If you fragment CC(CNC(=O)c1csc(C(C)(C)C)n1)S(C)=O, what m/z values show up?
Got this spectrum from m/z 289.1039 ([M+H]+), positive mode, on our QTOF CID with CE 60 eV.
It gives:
abundant (over 30%):
83.9904 [C3H2NS+], 111.9853 [C4H2NOS+], 168.0481 [C8H10NOS+]
less abundant (5 to 30%):
111.0012 [C4H3N2S+], 124.0217 [C6H6NS+], 152.0168 [C7H6NOS+], 167.0646 [C8H11N2S+], 168.0850, 170.0439
low abundance (up to 5%):
101.0422, 125.0295 [C6H7NS+], 140.0526 [C7H10NS+], 141.0615 [C7H11NS+], 153.0608, 154.0682
CCS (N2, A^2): 167.8
